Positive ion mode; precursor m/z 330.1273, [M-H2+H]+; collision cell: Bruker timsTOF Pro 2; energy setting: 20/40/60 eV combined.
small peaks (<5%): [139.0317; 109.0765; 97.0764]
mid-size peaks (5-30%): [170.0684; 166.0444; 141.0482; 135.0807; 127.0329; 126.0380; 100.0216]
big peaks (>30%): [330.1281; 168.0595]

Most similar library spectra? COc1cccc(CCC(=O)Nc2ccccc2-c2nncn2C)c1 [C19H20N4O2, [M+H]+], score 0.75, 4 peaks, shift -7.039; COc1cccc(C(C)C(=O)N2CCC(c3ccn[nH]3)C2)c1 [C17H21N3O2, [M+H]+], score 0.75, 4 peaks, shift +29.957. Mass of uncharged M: 331.1354. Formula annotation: C17H21N3O2S. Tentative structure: COc1cc(CC(=O)Nc2nc3c(s2)CN(C)CC3)ccc1C.
